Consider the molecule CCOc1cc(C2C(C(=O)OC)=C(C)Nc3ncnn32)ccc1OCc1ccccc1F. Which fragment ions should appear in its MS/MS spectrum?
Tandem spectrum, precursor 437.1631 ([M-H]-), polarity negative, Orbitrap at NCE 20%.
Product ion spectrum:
mass,height,annotation
437.162,0.17,C23H22FN4O4-
328.116,1.00,
313.093,0.07,C15H13N4O4-
299.077,0.09,C14H11N4O4-
297.098,0.15,C15H13N4O3-
269.102,0.04,C14H13N4O2-
191.056,0.06,C8H7N4O2-
